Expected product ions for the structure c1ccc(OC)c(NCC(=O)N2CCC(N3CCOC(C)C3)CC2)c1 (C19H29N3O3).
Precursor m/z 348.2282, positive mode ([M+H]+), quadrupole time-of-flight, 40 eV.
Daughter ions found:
[84.0816,100];[102.0922,34];[120.0451,124];[121.0528,343];[136.0761,1000];[185.1655,56]
Collision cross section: 176.7
